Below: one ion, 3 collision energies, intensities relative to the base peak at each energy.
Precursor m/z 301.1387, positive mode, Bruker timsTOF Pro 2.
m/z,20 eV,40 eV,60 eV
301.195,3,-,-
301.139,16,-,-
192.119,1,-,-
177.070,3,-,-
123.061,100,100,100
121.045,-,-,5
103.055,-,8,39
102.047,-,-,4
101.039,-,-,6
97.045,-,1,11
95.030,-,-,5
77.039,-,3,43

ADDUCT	[M+H]+
FRAGMENTS	123.061 C8H8F+; 103.055 C8H7+; 97.045 C6H6F+
FORMULA	C14H21FN2O2S
SMILES	CCNS(=O)(=O)C1CCN(Cc2ccc(F)cc2C)C1
NAME	N-ethyl-1-[(4-fluoro-2-methylphenyl)methyl]pyrrolidine-3-sulfonamide
